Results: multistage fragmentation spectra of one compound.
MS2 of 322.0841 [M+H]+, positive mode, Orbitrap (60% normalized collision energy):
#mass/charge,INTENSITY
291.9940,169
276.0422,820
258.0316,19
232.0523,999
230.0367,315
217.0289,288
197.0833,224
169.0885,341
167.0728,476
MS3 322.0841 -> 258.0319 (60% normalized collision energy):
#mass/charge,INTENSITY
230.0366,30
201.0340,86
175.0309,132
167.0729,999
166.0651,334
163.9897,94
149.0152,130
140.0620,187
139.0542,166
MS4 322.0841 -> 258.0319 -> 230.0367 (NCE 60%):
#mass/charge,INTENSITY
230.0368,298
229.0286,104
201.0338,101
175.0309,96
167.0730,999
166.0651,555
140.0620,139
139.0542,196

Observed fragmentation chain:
C16H17ClNO4+ -(C2H8O2)-> C14H9ClNO2+ -(CO)-> C13H9ClNO+
Q: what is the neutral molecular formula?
C16H16ClNO4
Best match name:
4-Chloro-2-(4-(ethoxycarbonyl)-1,5-dimethyl-1H-pyrrol-2-yl)benzoic acid
Translate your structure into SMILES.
CCOC(=O)c1cc(-c2cc(Cl)ccc2C(=O)O)n(C)c1C
